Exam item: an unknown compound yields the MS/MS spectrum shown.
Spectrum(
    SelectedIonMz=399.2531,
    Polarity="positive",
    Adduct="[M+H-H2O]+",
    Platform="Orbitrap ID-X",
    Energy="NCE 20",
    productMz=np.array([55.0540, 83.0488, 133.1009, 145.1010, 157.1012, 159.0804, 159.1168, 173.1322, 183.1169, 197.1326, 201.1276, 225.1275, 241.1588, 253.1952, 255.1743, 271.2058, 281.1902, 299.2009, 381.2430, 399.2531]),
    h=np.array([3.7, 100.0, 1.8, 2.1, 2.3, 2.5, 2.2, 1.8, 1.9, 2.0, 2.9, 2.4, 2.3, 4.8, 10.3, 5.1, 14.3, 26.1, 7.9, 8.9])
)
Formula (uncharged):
C25H36O5
Identity:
vibsanin B
Write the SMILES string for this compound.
CC(C)=CCCC1(C)C=CC(OC(=O)C=C(C)C)C(C)(O)C=CC(=O)C(CO)=CC1
